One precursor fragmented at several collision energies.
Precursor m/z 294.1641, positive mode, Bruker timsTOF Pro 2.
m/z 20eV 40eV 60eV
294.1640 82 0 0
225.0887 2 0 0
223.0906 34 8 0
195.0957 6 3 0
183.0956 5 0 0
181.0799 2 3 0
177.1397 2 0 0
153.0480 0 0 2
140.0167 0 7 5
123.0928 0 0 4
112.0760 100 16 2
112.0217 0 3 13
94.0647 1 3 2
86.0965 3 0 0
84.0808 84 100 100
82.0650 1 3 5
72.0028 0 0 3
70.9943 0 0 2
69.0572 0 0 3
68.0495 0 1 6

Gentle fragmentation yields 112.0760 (C6H10NO+) as the main ion, while stronger fragmentation makes 84.0808 (C5H10N+) the main ion.
What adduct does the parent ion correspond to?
[M+H]+
Annotate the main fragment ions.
223.0906 C11H15N2OS+, 112.0760 C6H10NO+, 112.0217 C5H6NS+, 84.0808 C5H10N+
What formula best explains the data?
C15H23N3OS
Deduced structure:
Cc1csc(C2CCCCN2C(=O)CN(C)C2CC2)n1
What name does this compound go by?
2-[cyclopropyl(methyl)amino]-1-[2-(4-methyl-1,3-thiazol-2-yl)piperidin-1-yl]ethan-1-one
